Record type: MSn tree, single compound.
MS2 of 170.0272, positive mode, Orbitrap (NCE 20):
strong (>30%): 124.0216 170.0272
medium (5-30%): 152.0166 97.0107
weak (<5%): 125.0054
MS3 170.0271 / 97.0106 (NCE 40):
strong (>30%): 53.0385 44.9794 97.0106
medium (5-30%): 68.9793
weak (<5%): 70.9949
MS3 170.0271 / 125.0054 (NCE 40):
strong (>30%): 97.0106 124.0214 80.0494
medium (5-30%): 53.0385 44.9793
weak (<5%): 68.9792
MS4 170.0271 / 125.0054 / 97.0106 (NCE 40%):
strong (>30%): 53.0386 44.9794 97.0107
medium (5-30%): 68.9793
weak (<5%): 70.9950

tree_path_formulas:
C7H8NO2S+, minus CH3NO gives C6H5OS+, minus CO gives C5H5S+
Adduct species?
[M+H]+
Molecular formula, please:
C7H7NO2S
2D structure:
O=C(O)c1ncsc1C1CC1
Best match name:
5-cyclopropyl-1,3-thiazole-4-carboxylic acid
